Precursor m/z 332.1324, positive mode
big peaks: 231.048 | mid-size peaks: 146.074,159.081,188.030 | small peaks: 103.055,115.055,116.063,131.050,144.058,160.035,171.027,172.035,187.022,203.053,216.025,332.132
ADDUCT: [M+H]+
CANDIDATE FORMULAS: C18H21NO3S (+2.7 ppm), C10H25N3O5S2 (+4.7 ppm), C10H26ClN5OS2 (-4.9 ppm), C13H21F4NO2S (+6.7 ppm); 53 CHNOPSFCl formulas within 10 ppm
FORMULA: C18H21NO3S
SMILES: COc1ccc(-c2cc(C(=O)NC3CCOCC3)sc2C)cc1
INSTRUMENT: Bruker timsTOF Pro 2
COLLISION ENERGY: stepped 20/40/60 eV
CCS: 186.1
